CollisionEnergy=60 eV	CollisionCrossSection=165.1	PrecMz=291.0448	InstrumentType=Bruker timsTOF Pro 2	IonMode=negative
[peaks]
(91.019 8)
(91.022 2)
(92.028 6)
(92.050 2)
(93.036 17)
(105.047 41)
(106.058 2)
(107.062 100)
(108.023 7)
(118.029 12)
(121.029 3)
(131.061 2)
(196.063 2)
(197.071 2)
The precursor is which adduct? [M-H]-. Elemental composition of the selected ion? C13H11N2O4S-. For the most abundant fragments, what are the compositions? 121.029 C7H5O2-, 108.023 C6H4O2-, 107.062 C6H7N2-, 105.047 C6H5N2-, 93.036 C6H5O-, 92.028 C6H4O-, 91.019 C6H3O-. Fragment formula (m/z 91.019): C6H3O-. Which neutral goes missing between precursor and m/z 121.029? C6H6N2O2S. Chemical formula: C13H12N2O4S. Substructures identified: aniline nitrogen; sulfonamide; benzene ring; pyridine. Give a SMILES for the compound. Cc1cncc(NS(=O)(=O)c2ccc3c(c2)OCO3)c1.
